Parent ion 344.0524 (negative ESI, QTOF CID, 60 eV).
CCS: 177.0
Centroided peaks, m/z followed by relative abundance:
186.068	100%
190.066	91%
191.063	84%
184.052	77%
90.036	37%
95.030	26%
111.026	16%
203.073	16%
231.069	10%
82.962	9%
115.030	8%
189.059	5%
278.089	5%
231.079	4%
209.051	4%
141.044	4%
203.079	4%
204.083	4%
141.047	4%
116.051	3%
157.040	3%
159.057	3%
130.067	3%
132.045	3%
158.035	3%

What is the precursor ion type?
[M-H]-
Assigned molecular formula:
C16H12FN3O3S
Putative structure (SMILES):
O=c1ccc(-c2cccc(NS(=O)(=O)c3ccccc3F)c2)n[nH]1
